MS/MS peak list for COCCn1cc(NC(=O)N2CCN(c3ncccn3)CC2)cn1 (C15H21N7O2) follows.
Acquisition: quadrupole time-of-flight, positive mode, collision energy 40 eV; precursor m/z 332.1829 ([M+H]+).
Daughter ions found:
mz,intensity,formula
191.0938,224,C9H11N4O+
168.0776,184,C7H10N3O2+
165.1145,122,C8H13N4+
149.0832,377,C7H9N4+
148.0878,305,C8H10N3+
136.0513,229,C6H6N3O+
133.0642,34,
122.0721,999,C6H8N3+
109.0404,40,C5H5N2O+
95.0610,49,C5H7N2+
80.0507,31,C5H6N+
79.0297,25,C4H3N2+
